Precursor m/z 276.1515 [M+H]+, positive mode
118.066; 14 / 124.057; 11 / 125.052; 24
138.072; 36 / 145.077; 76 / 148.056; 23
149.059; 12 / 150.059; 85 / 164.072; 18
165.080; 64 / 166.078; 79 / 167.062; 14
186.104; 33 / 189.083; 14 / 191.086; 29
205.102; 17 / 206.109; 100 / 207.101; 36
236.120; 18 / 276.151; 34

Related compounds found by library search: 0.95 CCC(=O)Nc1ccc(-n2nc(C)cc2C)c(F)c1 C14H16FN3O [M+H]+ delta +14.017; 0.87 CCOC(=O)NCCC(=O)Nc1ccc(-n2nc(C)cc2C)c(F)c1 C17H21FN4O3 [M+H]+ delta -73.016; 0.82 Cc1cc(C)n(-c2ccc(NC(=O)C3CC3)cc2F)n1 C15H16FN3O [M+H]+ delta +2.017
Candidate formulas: C17H22ClN (+0.5 ppm), C15H18FN3O (+3.0 ppm), C10H18F5N3 (+7.8 ppm), C8H15F2N9 (+8.6 ppm), C12H22FN3OS (-9.2 ppm); 13 CHNOPSFCl formulas within 10 ppm
Candidate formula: C15H18FN3O
Proposed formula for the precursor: C15H19FN3O+
Which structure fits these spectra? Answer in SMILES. CCCC(=O)Nc1ccc(-n2nc(C)cc2C)c(F)c1
Which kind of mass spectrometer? Bruker timsTOF Pro 2
Energy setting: 40 eV
Collision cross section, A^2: 169.3
